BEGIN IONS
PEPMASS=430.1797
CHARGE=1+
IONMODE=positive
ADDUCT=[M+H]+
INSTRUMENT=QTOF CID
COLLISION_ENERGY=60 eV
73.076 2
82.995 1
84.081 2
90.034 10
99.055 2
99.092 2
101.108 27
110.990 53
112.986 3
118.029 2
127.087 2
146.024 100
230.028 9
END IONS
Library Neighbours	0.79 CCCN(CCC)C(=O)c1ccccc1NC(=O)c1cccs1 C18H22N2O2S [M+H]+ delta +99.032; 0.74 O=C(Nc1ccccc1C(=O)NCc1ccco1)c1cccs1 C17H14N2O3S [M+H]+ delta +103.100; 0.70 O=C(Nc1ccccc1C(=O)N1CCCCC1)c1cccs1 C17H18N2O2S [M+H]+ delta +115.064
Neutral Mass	429.1722
Candidate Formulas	C14H29ClFN7O3S (-0.2 ppm), C22H27N3O4S (+0.5 ppm), C19H34ClF2NOS2 (-3.3 ppm); 151 CHNOPSFCl formulas within 10 ppm
Formula	C22H27N3O4S
Fragments	230.028 C12H8NO2S+, 146.024 C8H4NO2+, 110.990 C5H3OS+, 101.108 C5H13N2+, 90.034 C6H4N+
Smiles	O=C(OCC(C)C)N1CCCN(C(=O)c2ccccc2NC(=O)c2cccs2)CC1
